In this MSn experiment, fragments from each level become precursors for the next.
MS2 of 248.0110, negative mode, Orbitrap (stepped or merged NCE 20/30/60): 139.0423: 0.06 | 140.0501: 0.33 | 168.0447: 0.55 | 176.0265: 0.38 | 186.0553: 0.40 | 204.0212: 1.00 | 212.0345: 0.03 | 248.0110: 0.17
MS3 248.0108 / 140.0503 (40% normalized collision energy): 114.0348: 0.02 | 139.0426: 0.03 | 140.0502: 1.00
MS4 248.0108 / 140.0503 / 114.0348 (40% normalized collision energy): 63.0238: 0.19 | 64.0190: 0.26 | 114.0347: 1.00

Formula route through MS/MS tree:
C12H7ClNO3-, minus C2HClO3 gives C10H6N-, minus C2H2 gives C8H4N-
Adduct: [M-H]-
Formula: C12H8ClNO3
Smiles: O=C(O)c1ccc(=O)n(-c2cccc(Cl)c2)c1
